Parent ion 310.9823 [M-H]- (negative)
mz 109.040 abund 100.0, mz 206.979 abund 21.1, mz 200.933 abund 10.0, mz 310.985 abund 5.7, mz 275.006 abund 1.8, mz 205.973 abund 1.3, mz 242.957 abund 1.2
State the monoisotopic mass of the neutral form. 311.9891
Formula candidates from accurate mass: C8H7ClF2N4O3S (+0.1 ppm), C13H10Cl2N2OS (+1.6 ppm), C7H5F5O8 (-2.8 ppm), C7H4F3N4O5P (+7.8 ppm), C12H7ClFN2O3P (+9.3 ppm); 86 CHNOPSFCl formulas within 10 ppm
Candidate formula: C13H10Cl2N2OS
Peak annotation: 206.979 C9H4ClN2S-
SMILES: O=C(Nc1nc(-c2cc(Cl)ccc2Cl)cs1)C1CC1
Which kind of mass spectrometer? Bruker timsTOF Pro 2
CE: 40 eV
Collision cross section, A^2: 170.2
